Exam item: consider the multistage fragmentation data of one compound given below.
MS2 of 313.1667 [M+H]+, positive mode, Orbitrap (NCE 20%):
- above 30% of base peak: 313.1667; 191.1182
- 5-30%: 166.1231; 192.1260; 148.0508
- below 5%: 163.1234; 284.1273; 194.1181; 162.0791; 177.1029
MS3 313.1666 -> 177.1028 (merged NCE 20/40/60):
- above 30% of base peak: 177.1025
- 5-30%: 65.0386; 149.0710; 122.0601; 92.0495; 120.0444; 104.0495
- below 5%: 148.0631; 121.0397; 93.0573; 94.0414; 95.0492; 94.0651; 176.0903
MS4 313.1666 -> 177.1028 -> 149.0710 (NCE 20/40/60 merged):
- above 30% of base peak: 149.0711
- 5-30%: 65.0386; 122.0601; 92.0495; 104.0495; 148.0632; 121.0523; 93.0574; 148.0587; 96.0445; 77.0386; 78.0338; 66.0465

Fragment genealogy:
C17H21N4O2+ -(C7H8N2O)-> C10H13N2O+ -(C2H4)-> C8H9N2O+
- Neutral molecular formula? C17H20N4O2
- Which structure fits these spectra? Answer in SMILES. CCN(CC)c1ccc(C=NNC(=O)c2ccncc2)c(O)c1
